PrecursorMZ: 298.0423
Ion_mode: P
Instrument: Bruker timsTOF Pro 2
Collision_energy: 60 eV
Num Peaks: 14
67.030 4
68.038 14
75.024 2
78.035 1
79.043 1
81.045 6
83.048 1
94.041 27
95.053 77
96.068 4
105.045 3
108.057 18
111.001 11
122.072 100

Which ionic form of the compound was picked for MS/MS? [M+H]+
Neutral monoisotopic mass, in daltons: 297.0339
Which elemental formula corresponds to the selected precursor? C12H13ClN3O2S+
Interpreted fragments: 122.072 C6H8N3+, 96.068 C5H8N2+, 81.045 C4H5N2+, 68.038 C3H4N2+, 67.030 C3H3N2+
Ion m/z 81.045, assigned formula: C4H5N2+
Q: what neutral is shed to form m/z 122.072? C6H5ClO2S
Which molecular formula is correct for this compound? C12H12ClN3O2S
Calculate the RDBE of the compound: 8
Substructure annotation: aniline nitrogen, sulfonamide, benzene ring, pyrazole, aryl chloride
Exam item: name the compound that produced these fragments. 4-(3-chlorobenzenesulfonyl)-4H,5H,6H,7H-pyrazolo[1,5-a]pyrimidine
Resolved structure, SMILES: O=S(=O)(c1cccc(Cl)c1)N1CCCn2nccc21
